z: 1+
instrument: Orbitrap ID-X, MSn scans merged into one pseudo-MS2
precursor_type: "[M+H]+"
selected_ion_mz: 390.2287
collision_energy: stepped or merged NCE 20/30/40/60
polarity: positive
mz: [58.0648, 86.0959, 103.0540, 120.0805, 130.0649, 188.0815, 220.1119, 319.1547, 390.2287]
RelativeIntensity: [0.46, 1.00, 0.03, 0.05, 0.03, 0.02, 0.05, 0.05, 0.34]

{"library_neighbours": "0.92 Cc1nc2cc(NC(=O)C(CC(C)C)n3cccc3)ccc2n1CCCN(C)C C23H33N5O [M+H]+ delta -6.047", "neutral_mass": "389.2216", "formula": "C23H27N5O", "rdbe": "13", "name": "N-{1-[3-(dimethylamino)propyl]-2-methyl-1H-benzimidazol-5-yl}-2-(1H-indol-3-yl)acetamide", "smiles": "Cc1nc2cc(NC(=O)Cc3c[nH]c4ccccc34)ccc2n1CCCN(C)C"}
